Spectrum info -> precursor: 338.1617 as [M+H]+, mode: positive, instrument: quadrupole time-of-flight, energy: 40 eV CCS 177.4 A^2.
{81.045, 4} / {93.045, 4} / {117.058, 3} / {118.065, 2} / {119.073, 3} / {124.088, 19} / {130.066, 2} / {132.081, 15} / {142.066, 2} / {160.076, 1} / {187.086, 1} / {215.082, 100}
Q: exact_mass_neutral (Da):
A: 337.1539
Q: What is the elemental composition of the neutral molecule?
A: C18H19N5O2
Q: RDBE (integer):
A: 12
Q: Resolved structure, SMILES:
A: CCc1ccccc1-n1cc(O)c(C(=O)N(C)Cc2cnccn2)n1
Q: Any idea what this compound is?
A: 1-(2-ethylphenyl)-4-hydroxy-N-methyl-N-[(pyrazin-2-yl)methyl]-1H-pyrazole-3-carboxamide
